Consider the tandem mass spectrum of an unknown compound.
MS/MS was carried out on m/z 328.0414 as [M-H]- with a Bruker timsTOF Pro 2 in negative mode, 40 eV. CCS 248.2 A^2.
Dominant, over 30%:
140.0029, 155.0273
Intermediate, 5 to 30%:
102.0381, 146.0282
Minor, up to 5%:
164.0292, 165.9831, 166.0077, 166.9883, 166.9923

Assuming [M-H]-, what neutral mass results? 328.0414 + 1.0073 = 329.0487 Da.
Taking C14H16ClNO4S from the 83 candidates at 10 ppm (-0.5 ppm error, RDBE 7).
Fragment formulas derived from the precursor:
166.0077 C8H5ClNO-, loss of C6H10O3S
155.0273 C8H8ClO-, loss of C6H7NO3S
146.0282 C5H8NO2S-, loss of C9H7ClO2
102.0381 C4H8NS-, loss of C10H7ClO4
Substructure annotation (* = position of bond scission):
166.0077 *NC(=O)Cc1cc(Cl)ccc1*
155.0273 *Cc1cc(Cl)ccc1OC
146.0282 *NC1(C(=O)O)CCSC1
102.0381 *NC1(*)CCSC1
Formula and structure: C14H16ClNO4S; COc1ccc(Cl)cc1CC(=O)NC1(C(=O)O)CCSC1
